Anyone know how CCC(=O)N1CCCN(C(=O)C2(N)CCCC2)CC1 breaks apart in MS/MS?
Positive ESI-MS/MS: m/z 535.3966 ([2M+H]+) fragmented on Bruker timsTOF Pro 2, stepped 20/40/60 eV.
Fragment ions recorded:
268.2024/100% [C14H26N3O2+]
84.0810/19% [C5H10N+]
157.1344/9% [C8H17N2O+]
251.1762/7% [C14H23N2O2+]
195.1491/4% [C11H19N2O+]
CCS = 223.0
